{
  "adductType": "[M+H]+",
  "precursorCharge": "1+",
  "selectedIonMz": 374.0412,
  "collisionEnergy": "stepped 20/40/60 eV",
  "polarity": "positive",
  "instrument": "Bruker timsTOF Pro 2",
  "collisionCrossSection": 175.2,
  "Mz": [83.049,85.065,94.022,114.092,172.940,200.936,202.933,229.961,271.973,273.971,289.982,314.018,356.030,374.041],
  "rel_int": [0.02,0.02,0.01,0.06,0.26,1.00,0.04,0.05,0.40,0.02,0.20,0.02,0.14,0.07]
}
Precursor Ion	C15H18BrFNO4+
Fragments	356.030 C15H16BrFNO3+, 289.982 C10H10BrFNO3+, 271.973 C10H8BrFNO2+, 229.961 C8H6BrFNO+, 200.936 C7H3BrFO+, 172.940 C6H3BrF+, 114.092 C6H12NO+
Neutral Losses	H2O (water) to 356.030
Formula	C15H17BrFNO4
Groups	carboxylic acid, amide, benzene ring, aryl fluoride, aryl bromide
Smiles	O=C(O)CCN(C(=O)c1ccc(Br)c(F)c1)C1CCOCC1
